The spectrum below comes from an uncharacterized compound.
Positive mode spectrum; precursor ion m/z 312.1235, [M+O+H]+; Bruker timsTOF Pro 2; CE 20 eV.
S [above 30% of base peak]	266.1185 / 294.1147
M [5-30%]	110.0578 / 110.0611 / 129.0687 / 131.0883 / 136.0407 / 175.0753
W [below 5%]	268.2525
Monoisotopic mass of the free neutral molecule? 295.1220
Write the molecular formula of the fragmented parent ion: C15H19FNO5+
Write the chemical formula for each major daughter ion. 294.1147 C15H17FNO4+, 266.1185 C14H17FNO3+, 175.0753 C11H11O2+
Give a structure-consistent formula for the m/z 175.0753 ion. C11H11O2+
Characteristic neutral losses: H2O (water) to 294.1147; CH2O2 (formic acid (or H2O + CO)) to 266.1185
MolecularFormula: C15H18FNO4
Unsaturation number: 7
Which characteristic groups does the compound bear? carboxylic acid; amide; benzene ring; aryl fluoride
Structure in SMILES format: O=C(COc1ccccc1F)NC1CCC(C(=O)O)CC1
